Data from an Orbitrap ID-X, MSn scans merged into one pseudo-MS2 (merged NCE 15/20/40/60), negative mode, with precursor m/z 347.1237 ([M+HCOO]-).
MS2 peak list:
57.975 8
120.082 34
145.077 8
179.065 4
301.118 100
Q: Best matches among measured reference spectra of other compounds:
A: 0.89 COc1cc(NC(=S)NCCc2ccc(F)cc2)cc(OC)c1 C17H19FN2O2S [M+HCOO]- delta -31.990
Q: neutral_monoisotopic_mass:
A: 302.1253
Q: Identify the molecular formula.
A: C17H19FN2S
Q: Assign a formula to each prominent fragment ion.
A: 301.118 C17H18FN2S-, 120.082 C8H10N-, 57.975 CNS-
Q: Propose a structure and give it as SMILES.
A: Cc1ccc(C)c(NC(=S)NCCc2ccc(F)cc2)c1
